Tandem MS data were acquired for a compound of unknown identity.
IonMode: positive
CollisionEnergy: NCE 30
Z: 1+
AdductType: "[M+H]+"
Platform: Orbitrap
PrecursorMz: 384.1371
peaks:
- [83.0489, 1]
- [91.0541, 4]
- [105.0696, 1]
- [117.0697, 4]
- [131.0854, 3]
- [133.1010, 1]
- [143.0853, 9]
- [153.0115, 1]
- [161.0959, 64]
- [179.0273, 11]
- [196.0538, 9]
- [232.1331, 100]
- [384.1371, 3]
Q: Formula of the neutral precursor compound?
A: C20H21N3O3S
Q: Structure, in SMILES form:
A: O=C(NCCn1cnc2ccsc2c1=O)C1(c2ccccc2)CCOCC1
